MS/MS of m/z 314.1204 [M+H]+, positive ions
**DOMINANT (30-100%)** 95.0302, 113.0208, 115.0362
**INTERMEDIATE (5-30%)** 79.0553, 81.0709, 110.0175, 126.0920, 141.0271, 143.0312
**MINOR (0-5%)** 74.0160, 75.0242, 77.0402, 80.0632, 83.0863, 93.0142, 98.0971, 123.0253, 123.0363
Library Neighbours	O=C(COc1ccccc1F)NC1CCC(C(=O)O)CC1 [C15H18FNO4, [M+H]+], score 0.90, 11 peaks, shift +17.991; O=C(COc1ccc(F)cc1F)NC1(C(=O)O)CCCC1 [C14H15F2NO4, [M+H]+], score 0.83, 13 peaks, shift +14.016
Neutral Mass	313.1126
Formula	C15H17F2NO4
Groups	carboxylic acid; amide; benzene ring; aryl fluoride
Smiles	O=C(COc1ccc(F)cc1F)NC1CCC(C(=O)O)CC1
Instrument	Bruker timsTOF Pro 2
Collision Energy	60 eV
Ccs	169.4
